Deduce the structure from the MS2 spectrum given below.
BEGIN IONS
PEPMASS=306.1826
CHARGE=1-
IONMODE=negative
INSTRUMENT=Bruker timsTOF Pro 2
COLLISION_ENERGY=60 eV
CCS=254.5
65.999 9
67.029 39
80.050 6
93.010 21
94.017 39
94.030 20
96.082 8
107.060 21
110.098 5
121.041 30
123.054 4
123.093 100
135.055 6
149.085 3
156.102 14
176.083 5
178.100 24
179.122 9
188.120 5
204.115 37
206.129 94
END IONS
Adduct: [M-H]-
Formula: C16H25N3O3
Name: 3-[1-(1-tert-butyl-1H-pyrazole-4-carbonyl)piperidin-2-yl]propanoic acid
Smiles: CC(C)(C)n1cc(C(=O)N2CCCCC2CCC(=O)O)cn1
